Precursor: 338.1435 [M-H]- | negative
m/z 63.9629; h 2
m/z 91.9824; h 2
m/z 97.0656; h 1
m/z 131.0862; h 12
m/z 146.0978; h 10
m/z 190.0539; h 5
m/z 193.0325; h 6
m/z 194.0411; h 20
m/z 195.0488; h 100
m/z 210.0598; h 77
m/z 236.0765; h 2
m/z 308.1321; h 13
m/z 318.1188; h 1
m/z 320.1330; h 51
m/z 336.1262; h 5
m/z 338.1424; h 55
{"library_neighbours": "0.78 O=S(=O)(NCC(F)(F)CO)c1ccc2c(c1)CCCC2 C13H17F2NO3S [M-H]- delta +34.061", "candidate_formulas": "C17H25NO4S (+1.0 ppm), C15H27F2NOS2 (+1.7 ppm), C12H20F3N5O3 (-3.1 ppm), C14H23F2NO6 (+4.2 ppm), C13H21N7O2S (+8.9 ppm); 40 CHNOPSFCl formulas within 10 ppm", "formula": "C17H25NO4S", "smiles": "O=S(=O)(NCC1(CCO)CCOC1)c1ccc2c(c1)CCCC2", "name": "N-{[3-(2-hydroxyethyl)oxolan-3-yl]methyl}-5,6,7,8-tetrahydronaphthalene-2-sulfonamide", "instrument": "Bruker timsTOF Pro 2", "collision_energy": "40 eV", "ccs": "185.1"}
